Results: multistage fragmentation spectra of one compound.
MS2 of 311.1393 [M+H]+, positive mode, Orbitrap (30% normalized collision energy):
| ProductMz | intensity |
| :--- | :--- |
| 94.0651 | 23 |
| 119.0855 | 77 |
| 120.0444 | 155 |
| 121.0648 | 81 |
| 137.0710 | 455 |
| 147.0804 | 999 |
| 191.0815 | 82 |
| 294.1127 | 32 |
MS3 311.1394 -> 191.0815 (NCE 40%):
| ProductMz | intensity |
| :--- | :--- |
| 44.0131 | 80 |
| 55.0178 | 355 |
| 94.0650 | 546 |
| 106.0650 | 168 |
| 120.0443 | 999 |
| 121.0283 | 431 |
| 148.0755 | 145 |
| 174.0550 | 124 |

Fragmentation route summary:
C18H19N2O3+ -(C8H8O)-> C10H11N2O2+
Q: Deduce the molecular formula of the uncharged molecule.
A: C18H18N2O3
Q: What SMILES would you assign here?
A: Cc1ccc2c(c1)CCC(C(=O)Nc1ccc(C(N)=O)cc1)O2
